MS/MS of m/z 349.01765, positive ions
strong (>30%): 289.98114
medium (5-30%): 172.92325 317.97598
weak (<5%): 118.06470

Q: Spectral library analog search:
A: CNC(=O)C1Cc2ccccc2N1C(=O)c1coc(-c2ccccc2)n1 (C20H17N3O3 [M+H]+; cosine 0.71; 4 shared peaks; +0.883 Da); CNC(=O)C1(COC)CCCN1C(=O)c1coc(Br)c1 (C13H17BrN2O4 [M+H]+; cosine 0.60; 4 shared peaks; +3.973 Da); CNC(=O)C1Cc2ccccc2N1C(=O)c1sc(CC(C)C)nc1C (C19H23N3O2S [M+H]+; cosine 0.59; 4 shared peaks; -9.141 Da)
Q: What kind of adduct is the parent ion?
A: [M+H]+
Q: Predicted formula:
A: C15H13BrN2O3
Q: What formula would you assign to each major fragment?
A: 317.97598 C14H9BrNO3+; 289.98114 C13H9BrNO2+; 172.92325 C5H2BrO2+
Q: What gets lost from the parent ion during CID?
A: CH5N (methylamine) to 317.97598
Q: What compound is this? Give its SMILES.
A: CNC(=O)C1Cc2ccccc2N1C(=O)c1ccc(Br)o1
Q: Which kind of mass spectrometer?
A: Orbitrap ID-X
Q: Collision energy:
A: NCE 20%
